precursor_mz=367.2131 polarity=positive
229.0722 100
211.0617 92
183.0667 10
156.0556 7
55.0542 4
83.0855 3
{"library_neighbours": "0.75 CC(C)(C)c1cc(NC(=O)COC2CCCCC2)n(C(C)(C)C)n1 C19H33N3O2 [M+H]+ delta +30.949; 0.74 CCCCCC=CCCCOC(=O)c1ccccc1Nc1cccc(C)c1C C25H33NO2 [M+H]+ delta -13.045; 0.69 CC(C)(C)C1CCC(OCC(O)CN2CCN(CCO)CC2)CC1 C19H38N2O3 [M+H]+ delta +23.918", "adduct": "[M+H]+", "formula": "C21H26N4O2", "precursor_ion": "C21H27N4O2+", "class": "Organoheterocyclic compounds > Diazanaphthalenes > Benzodiazines", "smiles": "CCC(C)OC(=O)c1c(N)n(C2CCCCC2)c2nc3ccccc3nc12", "instrument": "Orbitrap ID-X", "collision_energy": "NCE 60%"}
